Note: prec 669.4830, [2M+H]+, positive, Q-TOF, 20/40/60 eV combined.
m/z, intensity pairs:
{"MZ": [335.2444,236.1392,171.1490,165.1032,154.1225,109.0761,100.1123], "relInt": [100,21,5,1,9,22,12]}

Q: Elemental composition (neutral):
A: C18H30N4O2
Q: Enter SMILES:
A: C(c1c(C)n[nH]c1C)C(C)C(=O)NCCC(=O)N1CCCCC1C
Q: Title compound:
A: 3-(3,5-dimethyl-1H-pyrazol-4-yl)-2-methyl-N-[3-(2-methylpiperidin-1-yl)-3-oxopropyl]propanamide
